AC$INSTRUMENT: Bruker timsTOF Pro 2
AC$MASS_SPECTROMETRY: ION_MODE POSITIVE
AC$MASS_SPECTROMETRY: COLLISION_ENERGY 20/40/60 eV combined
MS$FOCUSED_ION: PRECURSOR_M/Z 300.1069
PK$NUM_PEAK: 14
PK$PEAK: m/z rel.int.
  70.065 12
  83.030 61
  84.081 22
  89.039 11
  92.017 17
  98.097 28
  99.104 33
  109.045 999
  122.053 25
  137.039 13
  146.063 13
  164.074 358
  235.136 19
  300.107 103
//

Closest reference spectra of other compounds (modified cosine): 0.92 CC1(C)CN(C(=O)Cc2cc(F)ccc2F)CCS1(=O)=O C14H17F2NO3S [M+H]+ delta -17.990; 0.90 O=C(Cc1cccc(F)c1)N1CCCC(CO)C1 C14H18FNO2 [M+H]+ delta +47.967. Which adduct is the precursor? [M+H]+. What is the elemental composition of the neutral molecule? C14H18FNO3S. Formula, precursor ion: C14H19FNO3S+. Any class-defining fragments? 109.045 = fluorobenzyl. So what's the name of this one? 4-[2-(2-fluorophenyl)acetyl]-2,2-dimethyl-1lambda6-thiomorpholine-1,1-dione. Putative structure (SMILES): CC1(C)CN(C(=O)Cc2ccccc2F)CCS1(=O)=O.
